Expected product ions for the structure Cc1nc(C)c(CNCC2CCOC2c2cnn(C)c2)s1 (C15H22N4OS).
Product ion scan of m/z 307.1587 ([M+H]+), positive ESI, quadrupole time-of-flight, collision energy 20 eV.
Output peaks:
109.076 2 C6H9N2+
114.038 36 C5H8NS+
126.037 86 C6H8NS+
151.087 7 C8H11N2O+
153.102 37 C8H13N2O+
155.064 100 C7H11N2S+
157.058 3
169.008 3
182.129 9 C9H16N3O+
194.130 5 C10H16N3O+
197.038 4
278.134 8 C14H20N3OS+
307.159 82 C15H23N4OS+
CCS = 168.4
